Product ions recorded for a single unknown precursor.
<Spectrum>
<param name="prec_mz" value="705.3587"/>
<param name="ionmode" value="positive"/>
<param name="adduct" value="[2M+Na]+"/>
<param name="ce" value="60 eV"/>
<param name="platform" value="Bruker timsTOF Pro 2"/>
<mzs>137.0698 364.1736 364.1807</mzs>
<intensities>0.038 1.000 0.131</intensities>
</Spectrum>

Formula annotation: C18H23N5O2
Top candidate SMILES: c1ccccc1Cn1cc(C(C)NC(=O)N2CCNC(=O)CC2)cn1
Compound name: N-[1-(1-benzyl-1H-pyrazol-4-yl)ethyl]-5-oxo-1,4-diazepane-1-carboxamide
